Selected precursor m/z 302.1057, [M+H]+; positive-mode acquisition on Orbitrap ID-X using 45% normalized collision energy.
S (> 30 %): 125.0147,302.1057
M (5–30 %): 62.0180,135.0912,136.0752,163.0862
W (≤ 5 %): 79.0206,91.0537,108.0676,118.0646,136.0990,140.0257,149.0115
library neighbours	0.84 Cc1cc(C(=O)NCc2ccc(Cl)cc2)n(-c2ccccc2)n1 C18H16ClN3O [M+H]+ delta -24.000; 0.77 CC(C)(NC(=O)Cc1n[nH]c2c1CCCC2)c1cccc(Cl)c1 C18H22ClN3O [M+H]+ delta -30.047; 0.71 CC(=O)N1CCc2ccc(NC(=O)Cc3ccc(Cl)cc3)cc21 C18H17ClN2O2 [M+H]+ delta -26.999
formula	C16H16ClN3O
diagnostic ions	125.0147 = chlorobenzyl
smiles	O=C(NCc1ccccc1Cl)c1cc2c(nn1)CCCC2
name	N-[(2-Chlorophenyl)methyl]-5,6,7,8-tetrahydrocinnoline-3-carboxamide
